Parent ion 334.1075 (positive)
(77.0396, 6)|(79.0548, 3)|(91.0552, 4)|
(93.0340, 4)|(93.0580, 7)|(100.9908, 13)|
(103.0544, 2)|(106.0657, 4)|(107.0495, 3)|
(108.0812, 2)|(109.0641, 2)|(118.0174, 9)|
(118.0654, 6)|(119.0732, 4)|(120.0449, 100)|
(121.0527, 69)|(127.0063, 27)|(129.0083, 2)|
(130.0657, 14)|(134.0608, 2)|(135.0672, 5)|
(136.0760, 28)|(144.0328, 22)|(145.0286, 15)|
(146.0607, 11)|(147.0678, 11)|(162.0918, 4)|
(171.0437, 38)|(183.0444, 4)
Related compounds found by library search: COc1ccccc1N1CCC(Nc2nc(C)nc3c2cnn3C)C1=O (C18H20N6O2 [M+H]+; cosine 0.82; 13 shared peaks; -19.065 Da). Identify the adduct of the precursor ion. [M+H]+. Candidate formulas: C15H16ClN5O2 (+2.9 ppm), C10H21F2N3O3S2 (+3.0 ppm), C11H21ClFNO7 (+3.5 ppm), C16H11N7O2 (+8.4 ppm); 74 CHNOPSFCl formulas within 10 ppm. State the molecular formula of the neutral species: C15H16ClN5O2. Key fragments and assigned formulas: 171.0437 C11H7O2+, 146.0607 C9H8NO+, 145.0286 C9H5O2+, 136.0760 C8H10NO+, 130.0657 C9H8N+, 120.0449 C7H6NO+, 93.0580 C6H7N+, 77.0396 C6H5+. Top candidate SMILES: COc1ccccc1N1CCC(Nc2ncnc(N)c2Cl)C1=O. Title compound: 3-[(6-amino-5-chloropyrimidin-4-yl)amino]-1-(2-methoxyphenyl)pyrrolidin-2-one. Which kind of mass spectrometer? Bruker timsTOF Pro 2. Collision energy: 60 eV. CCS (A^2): 184.2.
